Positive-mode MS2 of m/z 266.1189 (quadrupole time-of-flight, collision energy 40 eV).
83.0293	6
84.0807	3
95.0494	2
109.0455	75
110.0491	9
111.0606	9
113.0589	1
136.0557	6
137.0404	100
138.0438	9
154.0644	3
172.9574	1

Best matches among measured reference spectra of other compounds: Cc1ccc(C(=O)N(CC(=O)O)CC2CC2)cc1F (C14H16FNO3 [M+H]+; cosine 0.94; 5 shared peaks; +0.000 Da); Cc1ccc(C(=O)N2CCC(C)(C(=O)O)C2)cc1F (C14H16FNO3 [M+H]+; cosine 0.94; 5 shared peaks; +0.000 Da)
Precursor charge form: [M+H]+
Molecular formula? C14H16FNO3
Exercise: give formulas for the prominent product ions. 137.0404 C8H6FO+; 136.0557 C8H7FN+; 111.0606 C7H8F+; 109.0455 C7H6F+; 84.0807 C5H10N+
Which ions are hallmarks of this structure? 109.0455 = fluorobenzyl
Identify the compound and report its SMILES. Cc1cc(C(=O)NC(C)(C(=O)O)C2CC2)ccc1F
